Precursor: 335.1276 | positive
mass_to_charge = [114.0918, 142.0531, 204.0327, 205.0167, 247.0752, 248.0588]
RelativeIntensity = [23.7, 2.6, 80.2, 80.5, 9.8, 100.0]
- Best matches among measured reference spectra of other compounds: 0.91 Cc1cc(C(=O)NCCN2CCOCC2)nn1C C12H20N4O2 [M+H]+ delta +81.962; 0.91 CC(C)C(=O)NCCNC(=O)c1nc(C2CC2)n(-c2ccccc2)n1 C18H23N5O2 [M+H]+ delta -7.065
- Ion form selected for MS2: [M+H]+
- Elemental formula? C16H19ClN4O2
- RDBE: 9
- Translate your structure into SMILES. CC(C)C(=O)NCCNC(=O)c1ccn(-c2cccc(Cl)c2)n1
- Instrument: Bruker timsTOF Pro 2
- CE: 40 eV
- Collision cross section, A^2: 185.9
